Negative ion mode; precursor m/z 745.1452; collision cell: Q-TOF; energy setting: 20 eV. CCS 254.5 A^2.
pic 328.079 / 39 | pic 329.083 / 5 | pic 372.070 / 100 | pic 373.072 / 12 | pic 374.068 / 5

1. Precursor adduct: [2M-H]-
2. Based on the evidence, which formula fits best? C14H19N3O5S2
3. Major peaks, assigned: 328.079 C13H18N3O3S2-
4. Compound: 5-{[1-(2-methoxyethyl)-3,5-dimethyl-1H-pyrazol-4-yl]sulfamoyl}-3-methylthiophene-2-carboxylic acid
5. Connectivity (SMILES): s1c(S(=O)(=O)Nc2c(C)nn(CCOC)c2C)cc(C)c1C(=O)O
